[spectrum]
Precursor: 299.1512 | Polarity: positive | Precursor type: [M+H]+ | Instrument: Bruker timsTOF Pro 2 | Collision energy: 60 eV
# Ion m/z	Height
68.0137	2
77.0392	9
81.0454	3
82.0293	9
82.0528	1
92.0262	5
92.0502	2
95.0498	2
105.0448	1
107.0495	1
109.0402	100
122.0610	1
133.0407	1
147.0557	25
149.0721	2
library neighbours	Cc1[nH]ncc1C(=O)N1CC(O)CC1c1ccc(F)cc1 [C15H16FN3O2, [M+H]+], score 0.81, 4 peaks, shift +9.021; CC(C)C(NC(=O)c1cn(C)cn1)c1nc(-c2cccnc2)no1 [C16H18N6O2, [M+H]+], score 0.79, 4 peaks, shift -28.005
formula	C16H18N4O2
rdbe	10
smiles	COc1ccc(-c2noc(-c3cnn(C(C)C)c3C)n2)cc1
